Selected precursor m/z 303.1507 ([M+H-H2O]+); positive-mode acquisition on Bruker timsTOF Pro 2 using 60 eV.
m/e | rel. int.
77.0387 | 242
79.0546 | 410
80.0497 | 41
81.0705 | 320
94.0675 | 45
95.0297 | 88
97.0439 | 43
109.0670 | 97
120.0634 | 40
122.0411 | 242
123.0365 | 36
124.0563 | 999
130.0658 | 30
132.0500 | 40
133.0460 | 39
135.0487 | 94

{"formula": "C17H21FN2O3", "precursor_ion": "C17H20FN2O2+", "fragments": "135.0487 C8H6FN+; 124.0563 C7H7FN+; 122.0411 C7H5FN+; 97.0439 C6H6F+; 95.0297 C6H4F+; 81.0705 C6H9+; 79.0546 C6H7+; 77.0387 C6H5+", "smiles": "O=C(CC1(O)CCCC1)NC1CCN(c2ccccc2F)C1=O", "name": "N-[1-(2-fluorophenyl)-2-oxopyrrolidin-3-yl]-2-(1-hydroxycyclopentyl)acetamide"}
